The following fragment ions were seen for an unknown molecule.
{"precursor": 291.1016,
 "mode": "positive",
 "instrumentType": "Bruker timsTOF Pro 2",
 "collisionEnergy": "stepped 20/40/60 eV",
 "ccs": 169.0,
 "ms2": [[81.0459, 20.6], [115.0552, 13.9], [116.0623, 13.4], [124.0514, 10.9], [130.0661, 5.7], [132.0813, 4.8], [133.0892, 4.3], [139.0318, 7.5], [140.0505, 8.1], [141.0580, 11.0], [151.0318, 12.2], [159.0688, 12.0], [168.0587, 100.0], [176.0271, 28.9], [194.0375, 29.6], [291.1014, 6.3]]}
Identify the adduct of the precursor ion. [M+H]+. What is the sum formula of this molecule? C14H15ClN4O. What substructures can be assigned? urea; benzene ring; pyrazole; aryl chloride. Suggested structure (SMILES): O=C(NCc1cc[nH]n1)N1CCc2cc(Cl)ccc2C1.
